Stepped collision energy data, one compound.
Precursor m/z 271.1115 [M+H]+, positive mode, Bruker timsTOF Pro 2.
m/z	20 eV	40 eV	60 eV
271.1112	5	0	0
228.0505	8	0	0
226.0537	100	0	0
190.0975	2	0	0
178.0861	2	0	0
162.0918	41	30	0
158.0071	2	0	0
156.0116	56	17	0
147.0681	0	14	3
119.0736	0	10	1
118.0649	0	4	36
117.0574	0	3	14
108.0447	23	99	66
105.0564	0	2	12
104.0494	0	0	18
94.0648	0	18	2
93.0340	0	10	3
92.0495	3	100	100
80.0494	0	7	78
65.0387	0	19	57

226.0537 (C10H12NO3S+) rules the low-energy spectrum, and 92.0495 (C6H6N+) rules the high-energy one.
- Major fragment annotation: 226.0537 C10H12NO3S+; 162.0918 C10H12NO+; 156.0116 C6H6NO2S+; 147.0681 C9H9NO+; 118.0649 C8H8N+; 117.0574 C8H7N+; 104.0494 C7H6N+; 94.0648 C6H8N+
- What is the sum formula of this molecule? C12H18N2O3S
- Which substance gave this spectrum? N-[4-(dimethylsulfamoyl)phenyl]butanamide
- Assigned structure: CCCC(=O)Nc1ccc(S(=O)(=O)N(C)C)cc1
